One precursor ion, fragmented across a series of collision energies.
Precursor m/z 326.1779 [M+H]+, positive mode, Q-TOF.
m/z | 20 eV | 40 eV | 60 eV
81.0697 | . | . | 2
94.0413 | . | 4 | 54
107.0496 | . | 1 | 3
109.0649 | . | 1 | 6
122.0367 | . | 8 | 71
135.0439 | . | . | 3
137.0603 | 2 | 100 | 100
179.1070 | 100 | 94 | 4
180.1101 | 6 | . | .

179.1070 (C11H15O2+) is most intense at low collision energy but is overtaken by 137.0603 (C8H9O2+) at high collision energy.
1. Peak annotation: 179.1070 C11H15O2+, 137.0603 C8H9O2+, 122.0367 C7H6O2+, 94.0413 C6H6O+
2. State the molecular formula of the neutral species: C17H27NO3S
3. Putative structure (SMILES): CCCOc1cc(CN2CCS(=O)C(C)C2C)ccc1OC
4. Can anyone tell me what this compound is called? 4-[(4-methoxy-3-propoxyphenyl)methyl]-2,3-dimethyl-1lambda4-thiomorpholin-1-one
